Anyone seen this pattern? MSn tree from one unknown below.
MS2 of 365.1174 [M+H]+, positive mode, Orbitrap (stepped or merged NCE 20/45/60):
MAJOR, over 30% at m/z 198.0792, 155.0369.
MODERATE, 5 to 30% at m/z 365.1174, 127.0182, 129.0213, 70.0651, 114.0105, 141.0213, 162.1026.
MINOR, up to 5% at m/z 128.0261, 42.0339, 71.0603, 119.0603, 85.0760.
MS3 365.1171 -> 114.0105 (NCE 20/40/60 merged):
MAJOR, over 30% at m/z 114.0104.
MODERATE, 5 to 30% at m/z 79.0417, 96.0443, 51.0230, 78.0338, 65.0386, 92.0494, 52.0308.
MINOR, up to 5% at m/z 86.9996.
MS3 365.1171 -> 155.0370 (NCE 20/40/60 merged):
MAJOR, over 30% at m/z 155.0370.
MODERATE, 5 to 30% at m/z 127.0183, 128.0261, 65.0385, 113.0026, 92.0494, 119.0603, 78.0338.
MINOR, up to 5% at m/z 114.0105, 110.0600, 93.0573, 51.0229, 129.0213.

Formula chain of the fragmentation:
C17H19ClFN4O2+ -(C12H14FN3O2)-> C5H5ClN+
C17H19ClFN4O2+ -(C10H11FN2O2)-> C7H8ClN2+
Neutral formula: C17H18ClFN4O2. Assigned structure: COc1ccc(NC(=O)N2CCN(c3ccncc3Cl)CC2)cc1F.
